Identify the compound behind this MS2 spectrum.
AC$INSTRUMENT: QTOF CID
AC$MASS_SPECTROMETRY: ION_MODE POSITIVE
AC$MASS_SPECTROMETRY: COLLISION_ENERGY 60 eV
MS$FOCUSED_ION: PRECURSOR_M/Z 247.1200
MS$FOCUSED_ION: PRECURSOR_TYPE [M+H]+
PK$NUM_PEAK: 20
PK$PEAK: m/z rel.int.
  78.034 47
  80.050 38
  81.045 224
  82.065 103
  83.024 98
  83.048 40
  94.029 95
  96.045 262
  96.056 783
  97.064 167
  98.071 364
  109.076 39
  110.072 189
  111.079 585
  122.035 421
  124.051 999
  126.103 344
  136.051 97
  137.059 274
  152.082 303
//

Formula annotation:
C12H14N4O2
Which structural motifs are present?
amide, pyridine, pyrazole
What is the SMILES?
CCc1cc(NC(=O)c2ncccc2O)n(C)n1
